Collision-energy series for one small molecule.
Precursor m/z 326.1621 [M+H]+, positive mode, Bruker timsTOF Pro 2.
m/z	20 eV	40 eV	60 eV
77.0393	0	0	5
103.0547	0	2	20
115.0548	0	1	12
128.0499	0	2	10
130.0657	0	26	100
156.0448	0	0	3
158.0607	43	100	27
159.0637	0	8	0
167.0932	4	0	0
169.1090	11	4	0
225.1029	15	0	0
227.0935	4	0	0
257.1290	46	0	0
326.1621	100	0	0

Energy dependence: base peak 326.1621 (C17H20N5O2+) at low CE -> 130.0657 (C9H8N+) at high CE.
Fragments	257.1290 C15H17N2O2+, 225.1029 C14H13N2O+, 169.1090 C7H13N4O+, 158.0607 C10H8NO+, 130.0657 C9H8N+, 128.0499 C9H6N+
Formula	C17H19N5O2
Smiles	COC1CC(c2ncn[nH]2)N(Cc2cc3ccccc3[nH]c2=O)C1
